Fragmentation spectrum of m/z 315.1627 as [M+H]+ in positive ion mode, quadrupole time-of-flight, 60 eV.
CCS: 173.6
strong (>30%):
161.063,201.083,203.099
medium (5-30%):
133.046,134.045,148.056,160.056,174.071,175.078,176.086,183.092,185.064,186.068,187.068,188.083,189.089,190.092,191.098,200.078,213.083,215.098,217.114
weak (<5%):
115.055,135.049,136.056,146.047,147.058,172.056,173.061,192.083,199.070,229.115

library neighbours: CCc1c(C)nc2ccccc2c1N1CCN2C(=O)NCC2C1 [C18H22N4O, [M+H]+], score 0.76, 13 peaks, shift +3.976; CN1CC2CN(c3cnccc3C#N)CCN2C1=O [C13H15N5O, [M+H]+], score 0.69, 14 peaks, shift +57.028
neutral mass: 314.1543
formula: C17H19FN4O
smiles: Cc1nc2ccc(F)cc2c(N2CCN3C(=O)NCC3C2)c1C
name: 7-(6-fluoro-2,3-dimethylquinolin-4-yl)-octahydroimidazo[1,5-a]pyrazin-3-one
